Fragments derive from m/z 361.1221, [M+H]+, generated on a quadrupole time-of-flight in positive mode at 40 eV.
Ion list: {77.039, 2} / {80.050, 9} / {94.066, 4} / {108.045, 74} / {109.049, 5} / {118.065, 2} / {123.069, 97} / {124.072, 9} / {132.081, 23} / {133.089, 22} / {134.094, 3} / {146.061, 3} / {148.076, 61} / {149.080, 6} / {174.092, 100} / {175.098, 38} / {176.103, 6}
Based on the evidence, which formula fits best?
C18H20N2O4S
Proposed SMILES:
COc1ccccc1NS(=O)(=O)c1ccc2c(c1)CCCN2C(C)=O
Name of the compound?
1-acetyl-N-(2-methoxyphenyl)-1,2,3,4-tetrahydroquinoline-6-sulfonamide
